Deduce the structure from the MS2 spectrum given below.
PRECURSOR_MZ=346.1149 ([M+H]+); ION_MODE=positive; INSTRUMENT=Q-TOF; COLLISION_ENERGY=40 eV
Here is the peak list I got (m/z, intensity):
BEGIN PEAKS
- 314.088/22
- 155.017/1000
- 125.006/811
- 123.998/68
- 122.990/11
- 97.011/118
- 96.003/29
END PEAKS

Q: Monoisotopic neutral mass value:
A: 345.1069
Q: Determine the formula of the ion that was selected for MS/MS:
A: C15H24NO4S2+
Q: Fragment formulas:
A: 155.017 C7H7O2S+; 125.006 C6H5OS+; 97.011 C5H5S+
Q: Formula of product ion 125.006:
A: C6H5OS+
Q: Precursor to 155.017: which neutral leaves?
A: C8H17NO2S
Q: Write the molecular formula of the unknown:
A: C15H23NO4S2
Q: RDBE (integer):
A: 5
Q: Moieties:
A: amide, sulfone, methoxy, thiophene
Q: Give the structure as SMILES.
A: C1CS(=O)(=O)CC(C(C)(C)C)N1C(=O)c1cc(COC)cs1
